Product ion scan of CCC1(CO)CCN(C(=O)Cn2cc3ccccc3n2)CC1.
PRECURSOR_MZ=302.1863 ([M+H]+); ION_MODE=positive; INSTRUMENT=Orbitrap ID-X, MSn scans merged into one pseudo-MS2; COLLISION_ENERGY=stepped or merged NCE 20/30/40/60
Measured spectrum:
strong (>30%): 126.1276 [C8H16N+] 302.1864 [C17H24N3O2+]
medium (5-30%): 55.0542 [C4H7+] 98.0964 [C6H12N+] 131.0603 [C8H7N2+] 142.1226 [C8H16NO+] 156.1382 [C9H18NO+]
weak (<5%): 42.0338 [C2H4N+] 56.0494 [C3H6N+] 58.0649 [C3H8N+] 68.0494 [C4H6N+] 69.0573 [C4H7N+] 69.0698 [C5H9+] 70.0650 [C4H8N+] 82.0649 [C5H8N+] 84.0807 [C5H10N+] 103.0541 124.1120 [C8H14N+] 177.0659
